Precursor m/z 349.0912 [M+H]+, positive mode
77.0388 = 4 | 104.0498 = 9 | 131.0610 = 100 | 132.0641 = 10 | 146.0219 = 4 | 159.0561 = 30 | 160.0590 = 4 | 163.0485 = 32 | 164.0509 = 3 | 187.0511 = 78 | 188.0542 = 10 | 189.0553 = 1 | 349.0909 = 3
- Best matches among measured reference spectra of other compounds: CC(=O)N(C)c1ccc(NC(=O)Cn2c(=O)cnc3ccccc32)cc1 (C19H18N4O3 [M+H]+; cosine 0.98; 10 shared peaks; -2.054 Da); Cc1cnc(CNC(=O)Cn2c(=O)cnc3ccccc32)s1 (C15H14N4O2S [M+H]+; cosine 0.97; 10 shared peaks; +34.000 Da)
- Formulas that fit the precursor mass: C16H11F3N4O2 (+1.5 ppm), C12H25ClO5S2 (+2.1 ppm), C18H18ClFN2S (-6.9 ppm), C11H18ClN6O3P (-7.8 ppm); 114 CHNOPSFCl formulas within 10 ppm
- Assigned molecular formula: C16H11F3N4O2
- Resolved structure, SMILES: O=C(Cn1c(=O)cnc2ccccc21)Nc1cc(C(F)(F)F)ccn1
- MS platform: Bruker timsTOF Pro 2
- CE: 20/40/60 eV combined
- CCS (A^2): 175.6
